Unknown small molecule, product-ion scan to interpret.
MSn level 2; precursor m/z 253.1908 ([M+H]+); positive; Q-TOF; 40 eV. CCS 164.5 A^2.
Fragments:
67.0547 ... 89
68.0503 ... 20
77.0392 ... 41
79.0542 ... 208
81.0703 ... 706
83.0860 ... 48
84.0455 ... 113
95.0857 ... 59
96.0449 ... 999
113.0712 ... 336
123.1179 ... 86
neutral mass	252.1838
precursor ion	C14H25N2O2+
fragments	123.1179 C9H15+, 113.0712 C5H9N2O+, 96.0449 C5H6NO+, 95.0857 C7H11+, 84.0455 C4H6NO+, 81.0703 C6H9+, 79.0542 C6H7+, 67.0547 C5H7+
formula	C14H24N2O2
rdbe	4
groups	alcohol, secondary amine
smiles	Cc1cc(CNC(C)(CO)C2CCCCC2)on1
